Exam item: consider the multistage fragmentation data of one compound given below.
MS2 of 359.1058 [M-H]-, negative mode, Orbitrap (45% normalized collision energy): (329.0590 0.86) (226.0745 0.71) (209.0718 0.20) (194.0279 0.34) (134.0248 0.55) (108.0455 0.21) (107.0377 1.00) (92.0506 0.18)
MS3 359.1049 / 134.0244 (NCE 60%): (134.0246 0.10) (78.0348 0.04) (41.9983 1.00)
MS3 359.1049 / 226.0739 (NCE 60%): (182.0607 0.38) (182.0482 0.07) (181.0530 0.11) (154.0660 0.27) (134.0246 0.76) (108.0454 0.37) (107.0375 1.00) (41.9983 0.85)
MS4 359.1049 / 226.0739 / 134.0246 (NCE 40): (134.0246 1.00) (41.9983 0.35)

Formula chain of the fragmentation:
C18H19N2O4S-, minus C11H15NO2S gives C7H4NO2-
C18H19N2O4S-, minus C5H9O2S gives C13H10N2O2-, minus C6H6N gives C7H4NO2-
Q: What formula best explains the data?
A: C18H20N2O4S
Q: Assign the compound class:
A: Benzenoids > Benzene and substituted derivatives > Anilides
Q: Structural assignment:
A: CCOc1ccccc1NC(=O)c1ccccc1NS(=O)(=O)C1CC1
